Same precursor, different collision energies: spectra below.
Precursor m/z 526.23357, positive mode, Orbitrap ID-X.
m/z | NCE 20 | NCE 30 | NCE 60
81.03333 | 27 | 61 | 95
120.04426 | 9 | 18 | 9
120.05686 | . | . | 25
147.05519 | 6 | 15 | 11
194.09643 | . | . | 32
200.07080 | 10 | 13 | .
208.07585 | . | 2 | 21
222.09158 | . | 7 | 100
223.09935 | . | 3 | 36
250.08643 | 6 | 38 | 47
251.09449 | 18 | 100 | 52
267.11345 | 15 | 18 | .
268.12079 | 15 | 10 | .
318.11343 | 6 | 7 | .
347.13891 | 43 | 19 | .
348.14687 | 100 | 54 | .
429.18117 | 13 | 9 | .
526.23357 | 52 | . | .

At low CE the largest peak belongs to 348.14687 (C21H20N2O3+); by high CE, 222.09158 (C15H12NO+) is largest.
1. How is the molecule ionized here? [M+H]+
2. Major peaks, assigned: 429.18117 C26H25N2O4+; 348.14687 C21H20N2O3+; 347.13891 C21H19N2O3+; 268.12079 C16H16N2O2+; 267.11345 C16H15N2O2+; 251.09449 C16H13NO2+; 250.08643 C16H12NO2+; 223.09935 C15H13NO+
3. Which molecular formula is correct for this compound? C31H31N3O5
4. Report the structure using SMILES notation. COc1ccc(C2Nc3ccccc3C(=O)N2Cc2ccco2)cc1COc1c(C)cc(NC(C)=O)cc1C
